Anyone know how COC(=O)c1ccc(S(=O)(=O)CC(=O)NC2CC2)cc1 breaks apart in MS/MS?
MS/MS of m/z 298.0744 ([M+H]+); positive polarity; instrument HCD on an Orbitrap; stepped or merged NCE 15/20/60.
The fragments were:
58.0649(100)
81.0332(7)
135.0439(6)
103.0175(5)
111.0438(4)
199.0058(4)
